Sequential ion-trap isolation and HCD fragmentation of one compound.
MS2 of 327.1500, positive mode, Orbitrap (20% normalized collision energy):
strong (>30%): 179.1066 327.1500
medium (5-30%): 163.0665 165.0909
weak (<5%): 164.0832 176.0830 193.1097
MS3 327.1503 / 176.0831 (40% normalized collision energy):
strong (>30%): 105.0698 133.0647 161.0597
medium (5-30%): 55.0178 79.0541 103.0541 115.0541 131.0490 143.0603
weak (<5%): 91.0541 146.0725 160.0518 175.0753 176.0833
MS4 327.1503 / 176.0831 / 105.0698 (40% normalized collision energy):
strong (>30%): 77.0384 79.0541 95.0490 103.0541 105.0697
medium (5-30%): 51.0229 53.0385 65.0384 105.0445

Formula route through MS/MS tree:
C19H20FN2O2+, minus C8H8FN2 gives C11H12O2+, minus C3H3O2 gives C8H9+
adduct: [M+H]+
formula: C19H19FN2O2
smiles: COc1cc2c(cc1OC)CN(Cc1ccc(C#N)cc1F)CC2
name: 4-[(6,7-dimethoxy-1,2,3,4-tetrahydroisoquinolin-2-yl)methyl]-3-fluorobenzonitrile
